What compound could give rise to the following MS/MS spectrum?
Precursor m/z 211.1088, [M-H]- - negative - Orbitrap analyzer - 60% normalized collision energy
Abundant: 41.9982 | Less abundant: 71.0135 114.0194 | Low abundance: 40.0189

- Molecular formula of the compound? C10H16N2O3
- Canonical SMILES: CC(NC(=O)N1CC2CCC1C2)C(=O)O
